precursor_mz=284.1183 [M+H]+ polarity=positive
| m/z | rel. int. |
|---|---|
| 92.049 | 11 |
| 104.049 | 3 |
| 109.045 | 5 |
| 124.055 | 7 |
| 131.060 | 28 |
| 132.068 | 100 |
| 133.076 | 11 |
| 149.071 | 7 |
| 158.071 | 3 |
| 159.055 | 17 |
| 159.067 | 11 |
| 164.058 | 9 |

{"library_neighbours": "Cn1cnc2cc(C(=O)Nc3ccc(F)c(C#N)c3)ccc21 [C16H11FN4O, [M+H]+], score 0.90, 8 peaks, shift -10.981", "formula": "C16H14FN3O", "fragments": "159.055 C9H7N2O+; 133.076 C8H9N2+; 132.068 C8H8N2+; 131.060 C8H7N2+; 92.049 C6H6N+", "diagnostic_ions": "109.045 = fluorobenzyl", "smiles": "Cc1ccc(F)cc1NC(=O)c1ccc2c(c1)ncn2C", "instrument": "Orbitrap ID-X", "collision_energy": "60% (normalized)"}
